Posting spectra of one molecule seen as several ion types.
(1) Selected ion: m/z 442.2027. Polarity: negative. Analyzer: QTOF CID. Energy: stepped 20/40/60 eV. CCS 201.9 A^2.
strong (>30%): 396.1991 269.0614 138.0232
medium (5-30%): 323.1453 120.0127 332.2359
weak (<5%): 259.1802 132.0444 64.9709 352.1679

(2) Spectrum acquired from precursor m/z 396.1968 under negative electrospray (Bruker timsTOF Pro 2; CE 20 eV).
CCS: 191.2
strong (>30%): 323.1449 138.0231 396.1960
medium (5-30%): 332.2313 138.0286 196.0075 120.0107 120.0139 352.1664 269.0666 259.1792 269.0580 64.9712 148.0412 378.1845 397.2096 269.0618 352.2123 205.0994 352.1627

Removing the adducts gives 397.2045 from 442.2027 as [M+HCOO]-; 397.2041 from 396.1968 as [M-H]-.
Formula: C19H31N3O4S
Fragments: from the [M+HCOO]- precursor, 396.1991 C19H30N3O4S-, 323.1453 C16H23N2O3S-, 259.1802 C16H23N2O-, 138.0232 C3H8NO3S-, 120.0127 C3H6NO2S-
Smiles: CCC1CCC(C)N(C(=O)NCc2ccccc2S(=O)(=O)N(C)CCO)C1
